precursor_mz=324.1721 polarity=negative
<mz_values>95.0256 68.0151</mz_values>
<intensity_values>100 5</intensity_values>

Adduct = [M-H]-
Candidate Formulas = C19H23N3O2 (+1.1 ppm), C11H27N5O4S (+3.1 ppm), C17H28NO3P (-4.0 ppm), C11H24FN5O5 (+9.9 ppm); 28 CHNOPSFCl formulas within 10 ppm
Formula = C19H23N3O2
Rdbe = 10
Smiles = CC1(C)C(C(=O)Nc2cccc(Cn3cccnc3=O)c2)C1(C)C
Instrument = Bruker timsTOF Pro 2
Collision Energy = 60 eV
Ccs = 189.9
